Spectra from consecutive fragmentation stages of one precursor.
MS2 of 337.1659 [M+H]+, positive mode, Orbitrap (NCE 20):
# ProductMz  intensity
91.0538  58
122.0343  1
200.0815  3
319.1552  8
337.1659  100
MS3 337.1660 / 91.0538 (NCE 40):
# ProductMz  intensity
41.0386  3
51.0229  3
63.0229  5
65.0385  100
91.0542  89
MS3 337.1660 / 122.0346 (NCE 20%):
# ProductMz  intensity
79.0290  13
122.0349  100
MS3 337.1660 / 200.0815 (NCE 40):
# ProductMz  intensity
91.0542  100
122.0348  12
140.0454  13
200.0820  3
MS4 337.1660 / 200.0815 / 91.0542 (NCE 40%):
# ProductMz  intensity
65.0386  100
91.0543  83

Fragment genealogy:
C19H21N4O2+, minus C12H14N4O2 gives C7H7+
C19H21N4O2+, minus C14H17NO gives C5H4N3O+
C19H21N4O2+, minus C8H11NO gives C11H10N3O+, minus C4H3N3O gives C7H7+
Best-fit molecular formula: C19H20N4O2
Q: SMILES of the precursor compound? O=C(Nc1ccn(Cc2ccccc2)n1)c1noc2c1CCCCC2
